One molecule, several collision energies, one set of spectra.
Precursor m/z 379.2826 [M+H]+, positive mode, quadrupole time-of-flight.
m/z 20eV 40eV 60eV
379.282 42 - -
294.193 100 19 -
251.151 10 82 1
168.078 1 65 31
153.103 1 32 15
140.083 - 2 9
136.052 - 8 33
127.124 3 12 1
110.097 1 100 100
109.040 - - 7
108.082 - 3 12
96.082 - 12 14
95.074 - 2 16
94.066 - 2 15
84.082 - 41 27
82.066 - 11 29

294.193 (C14H24N5O2+) dominates at low energy and 110.097 (C7H12N+) at high energy.
Question: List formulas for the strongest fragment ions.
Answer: 294.193 C14H24N5O2+, 251.151 C12H19N4O2+, 168.078 C7H10N3O2+, 153.103 C8H13N2O+, 136.052 C6H6N3O+, 127.124 C7H15N2+, 110.097 C7H12N+, 108.082 C7H10N+
Question: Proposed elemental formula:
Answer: C19H34N6O2
Question: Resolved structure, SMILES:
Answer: COCCn1cc(NC(=O)NCC2(N3CCCCC3)CCN(C)CC2)cn1
